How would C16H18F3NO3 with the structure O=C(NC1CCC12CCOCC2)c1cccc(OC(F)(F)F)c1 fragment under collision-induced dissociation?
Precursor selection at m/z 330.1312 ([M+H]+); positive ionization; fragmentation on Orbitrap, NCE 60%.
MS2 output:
Abundant [over 30%]: 79.0543 [C6H7+],81.0700 [C6H9+],189.0166 [C8H4F3O2+]
Less abundant [5 to 30%]: 55.0543 [C4H7+],67.0543 [C5H7+],83.0492 [C5H7O+],91.0543 [C7H7+],95.0857 [C7H11+]
Low abundance [up to 5%]: 43.0179 [C2H3O+],53.0387 [C4H5+],69.0699 [C5H9+],93.0700 [C7H9+],95.0493 [C6H7O+],105.0701 [C8H9+],107.0857 [C8H11+],109.0651 [C7H9O+],113.0400,179.0323,206.0432 [C8H7F3NO2+]
